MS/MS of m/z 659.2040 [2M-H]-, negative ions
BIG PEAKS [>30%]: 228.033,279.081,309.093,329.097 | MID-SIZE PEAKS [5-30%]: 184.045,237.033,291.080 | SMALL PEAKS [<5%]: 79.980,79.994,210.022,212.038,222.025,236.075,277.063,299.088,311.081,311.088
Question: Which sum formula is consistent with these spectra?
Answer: C14H19FN2O4S
Question: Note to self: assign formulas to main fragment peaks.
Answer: 279.081 C13H15N2O3S-
Question: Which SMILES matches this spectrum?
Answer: Cc1cc(S(N)(=O)=O)cc(C(=O)N2CC(F)CC2CO)c1C
Question: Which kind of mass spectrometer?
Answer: Bruker timsTOF Pro 2
Question: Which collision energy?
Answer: 60 eV
Question: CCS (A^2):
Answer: 236.5
